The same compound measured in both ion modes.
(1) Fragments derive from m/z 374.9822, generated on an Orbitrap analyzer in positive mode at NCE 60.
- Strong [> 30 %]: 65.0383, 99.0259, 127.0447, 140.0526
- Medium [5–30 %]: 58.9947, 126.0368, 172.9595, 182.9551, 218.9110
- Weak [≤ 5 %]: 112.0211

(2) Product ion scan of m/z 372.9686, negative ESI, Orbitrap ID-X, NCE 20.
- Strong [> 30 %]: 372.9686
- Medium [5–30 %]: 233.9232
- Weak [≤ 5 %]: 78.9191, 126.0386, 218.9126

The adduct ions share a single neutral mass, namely 373.9749 from 374.9822 as [M+H]+; 373.9759 from 372.9686 as [M-H]-.
1. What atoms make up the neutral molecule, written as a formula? C13H15BrN2O2S2
2. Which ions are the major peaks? from the [M-H]- precursor, 233.9232 C6H5BrNO2S-
3. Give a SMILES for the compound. Cc1nc(C)c(CCNS(=O)(=O)c2ccc(Br)cc2)s1
